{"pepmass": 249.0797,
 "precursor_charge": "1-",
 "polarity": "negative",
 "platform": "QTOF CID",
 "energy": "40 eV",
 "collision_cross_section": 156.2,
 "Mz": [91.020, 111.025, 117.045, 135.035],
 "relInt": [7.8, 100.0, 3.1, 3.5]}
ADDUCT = [M-H]-
CANDIDATE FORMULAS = C11H11FN4O2 (+1.5 ppm), C10H18O5S (-2.1 ppm), C8H12F2N4O3 (-3.1 ppm), C6H12ClFN8 (+4.9 ppm), C12H20Cl2O (-8.6 ppm); 18 CHNOPSFCl formulas within 10 ppm
FORMULA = C11H11FN4O2
FRAGMENTS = 111.025 C6H4FO-
SMILES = Cn1cnnc1NC(=O)COc1ccccc1F
